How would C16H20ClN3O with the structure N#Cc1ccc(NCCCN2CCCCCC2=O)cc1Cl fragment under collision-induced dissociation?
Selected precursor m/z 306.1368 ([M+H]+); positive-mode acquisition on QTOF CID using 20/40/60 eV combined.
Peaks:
strong (>30%): 98.097 154.123
medium (5-30%): 126.092
weak (<5%): 306.138
CCS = 176.5
